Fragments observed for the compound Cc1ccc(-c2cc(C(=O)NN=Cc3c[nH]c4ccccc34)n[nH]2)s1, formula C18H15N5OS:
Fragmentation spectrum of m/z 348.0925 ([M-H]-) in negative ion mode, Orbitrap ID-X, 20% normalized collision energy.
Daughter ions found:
s 30-100% at m/z 348.0912 [C18H14N5OS-].
m 5-30% at m/z 116.0499 [C8H6N-] / 141.0451 [C9H5N2-] / 206.0382 [C9H8N3OS-].
w 0-5% at m/z 158.0715 [C9H8N3-] / 163.0326 [C8H7N2S-] / 184.0506 [C10H6N3O-] / 231.0335 [C10H7N4OS-].
